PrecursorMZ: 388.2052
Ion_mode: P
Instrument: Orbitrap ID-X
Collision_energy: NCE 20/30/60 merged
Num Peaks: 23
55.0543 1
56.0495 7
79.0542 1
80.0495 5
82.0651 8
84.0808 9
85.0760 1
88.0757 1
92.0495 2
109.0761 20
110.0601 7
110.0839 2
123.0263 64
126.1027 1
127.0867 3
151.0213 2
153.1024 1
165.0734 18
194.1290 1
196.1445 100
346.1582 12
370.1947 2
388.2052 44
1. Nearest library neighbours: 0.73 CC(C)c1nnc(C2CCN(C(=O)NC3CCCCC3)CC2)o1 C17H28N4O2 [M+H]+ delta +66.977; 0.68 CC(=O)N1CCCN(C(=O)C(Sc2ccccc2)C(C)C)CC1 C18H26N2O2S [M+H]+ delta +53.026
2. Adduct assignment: [M+H]+
3. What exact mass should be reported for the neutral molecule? 387.1980
4. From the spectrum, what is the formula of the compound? C21H29N3O2S
5. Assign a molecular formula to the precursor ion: C21H30N3O2S+
6. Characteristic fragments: 84.0808 = tetrahydropyridinium (piperidine type)
7. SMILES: CC(C)Sc1ccc(CC(=O)N2CCC(c3nnc(C(C)C)o3)CC2)cc1
